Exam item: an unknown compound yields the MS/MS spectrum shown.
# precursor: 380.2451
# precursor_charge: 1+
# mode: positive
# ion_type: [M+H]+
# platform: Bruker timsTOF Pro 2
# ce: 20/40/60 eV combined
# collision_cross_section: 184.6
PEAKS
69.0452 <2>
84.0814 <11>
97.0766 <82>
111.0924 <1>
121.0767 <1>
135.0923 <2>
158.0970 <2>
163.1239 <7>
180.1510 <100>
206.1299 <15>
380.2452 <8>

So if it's [M+H]+, the molecule itself is 380.2451 - 1.0073 = 379.2378 Da.
Only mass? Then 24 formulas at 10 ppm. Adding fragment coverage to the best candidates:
C19H30FN5O2 -1.4 ppm, 100%
C22H29N5O +1.6 ppm, 100%
C20H34N3O2P -2.7 ppm, 100%
Tie-break: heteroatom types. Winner C22H29N5O (+1.6 ppm, RDBE 11); runner-up C19H30FN5O2 needs more element kinds.
Can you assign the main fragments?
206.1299 C11H16N3O+, loss of C11H14N2
180.1510 C10H18N3+, loss of C12H12N2O
163.1239 C10H15N2+, loss of C12H15N3O
97.0766 C5H9N2+, loss of C17H21N3O
84.0814 C5H10N+, loss of C17H20N4O; tetrahydropyridinium (piperidine type)
Each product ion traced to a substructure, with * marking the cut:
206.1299 *C(=O)N1CCCCC1c1nccn1CC
180.1510 *N1CCCCC1c1nccn1CC
163.1239 *CCCCC(*)c1nccn1CC
97.0766 *c1nccn1CC
The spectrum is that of 2-(1-ethyl-1H-imidazol-2-yl)-N-[2-(6-methyl-1H-indol-3-yl)ethyl]piperidine-1-carboxamide, C22H29N5O, SMILES CCn1ccnc1C1CCCCN1C(=O)NCCc1c[nH]c2cc(C)ccc12.
